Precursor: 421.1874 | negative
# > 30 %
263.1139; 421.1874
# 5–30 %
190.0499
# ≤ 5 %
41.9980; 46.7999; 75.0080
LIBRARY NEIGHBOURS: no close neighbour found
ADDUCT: [M-H]-
NEUTRAL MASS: 422.1954
FORMULA: C23H26N4O4
PRECURSOR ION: C23H25N4O4-
SMILES: COc1ccc2ccccc2c1C1NC(=O)NC2=C1C(=O)N(CCN1CCOCC1)C2
INSTRUMENT: Orbitrap ID-X
COLLISION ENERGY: NCE 20%
